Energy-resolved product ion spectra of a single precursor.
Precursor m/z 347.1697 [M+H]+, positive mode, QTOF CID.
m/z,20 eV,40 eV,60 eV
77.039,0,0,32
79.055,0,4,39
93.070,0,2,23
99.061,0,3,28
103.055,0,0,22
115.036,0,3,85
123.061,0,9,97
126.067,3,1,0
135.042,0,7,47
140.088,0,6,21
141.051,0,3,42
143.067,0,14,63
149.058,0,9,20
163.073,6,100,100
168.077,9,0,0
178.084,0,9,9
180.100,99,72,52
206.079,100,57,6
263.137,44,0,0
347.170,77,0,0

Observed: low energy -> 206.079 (C9H11F3NO+) base peak; high energy -> 163.073 (C8H10F3+) base peak.
{"fragments": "263.137 C12H18F3N2O+; 206.079 C9H11F3NO+; 180.100 C8H13F3N+; 163.073 C8H10F3+; 149.058 C7H8F3+; 143.067 C8H9F2+; 141.051 C8H7F2+; 140.088 C8H11FN+", "formula": "C15H21F3N4O2", "smiles": "CCC(NC(=O)N1CC2CCCC2(C(F)(F)F)C1)c1noc(C)n1"}
